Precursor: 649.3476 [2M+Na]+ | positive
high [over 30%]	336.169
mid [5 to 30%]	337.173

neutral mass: 313.1790
formula: C18H23N3O2
smiles: Cc1nnc(-c2ccccc2C(=O)NC2CCC(C)(C)CC2)o1
instrument: Bruker timsTOF Pro 2
collision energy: 60 eV
ccs: 262.9
